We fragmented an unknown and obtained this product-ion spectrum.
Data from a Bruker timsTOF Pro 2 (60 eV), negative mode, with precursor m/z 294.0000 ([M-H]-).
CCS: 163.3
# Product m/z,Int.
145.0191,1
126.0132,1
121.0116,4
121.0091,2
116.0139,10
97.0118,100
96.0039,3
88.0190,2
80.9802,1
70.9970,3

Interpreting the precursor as [M-H]- gives M = 294.0000 + 1.0073, i.e. 295.0073 Da.
Formula: C13H10ClNO3S, +1.0 ppm, RDBE 9 (one of 61 candidates at 10 ppm).
Main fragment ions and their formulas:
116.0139 C7H2NO-, loss of C6H7ClO2S
97.0118 C5H5S-, loss of C8H4ClNO3
Likely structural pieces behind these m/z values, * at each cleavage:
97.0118 *c1cscc1C
Hence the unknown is Cc1cscc1C(=O)Nc1ccc(C(=O)O)c(Cl)c1, corresponding to C13H10ClNO3S.
